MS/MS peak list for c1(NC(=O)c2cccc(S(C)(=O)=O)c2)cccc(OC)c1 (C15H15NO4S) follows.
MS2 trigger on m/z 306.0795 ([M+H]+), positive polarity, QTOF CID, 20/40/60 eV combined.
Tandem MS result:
77.038 13 C6H5+
78.046 7 C6H6+
79.054 6 C6H7+
91.054 5 C7H7+
105.034 6 C7H5O+
107.049 8 C7H7O+
109.011 8 C6H5S+
125.060 16
155.017 24 C7H7O2S+
183.012 85 C8H7O3S+
288.069 5 C15H14NO3S+
306.080 100 C15H16NO4S+
CCS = 176.1
